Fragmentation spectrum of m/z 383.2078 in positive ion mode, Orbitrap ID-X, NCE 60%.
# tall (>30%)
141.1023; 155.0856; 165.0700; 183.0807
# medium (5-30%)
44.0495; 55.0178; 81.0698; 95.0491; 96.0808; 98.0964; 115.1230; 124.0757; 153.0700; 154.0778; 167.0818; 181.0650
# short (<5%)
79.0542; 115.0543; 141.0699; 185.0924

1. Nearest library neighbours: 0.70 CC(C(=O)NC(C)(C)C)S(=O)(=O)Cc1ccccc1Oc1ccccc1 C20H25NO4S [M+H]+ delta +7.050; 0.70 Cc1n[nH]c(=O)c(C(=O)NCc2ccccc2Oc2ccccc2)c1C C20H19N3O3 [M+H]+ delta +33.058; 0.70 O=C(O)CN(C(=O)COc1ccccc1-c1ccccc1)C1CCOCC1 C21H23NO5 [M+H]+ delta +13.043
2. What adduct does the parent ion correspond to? [M+H]+
3. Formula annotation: C21H26N4O3
4. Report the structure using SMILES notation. NC(=O)NCC1CCCN(C(=O)NCc2ccccc2Oc2ccccc2)C1
5. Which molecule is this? 3-[(carbamoylamino)methyl]-N-[(2-phenoxyphenyl)methyl]piperidine-1-carboxamide
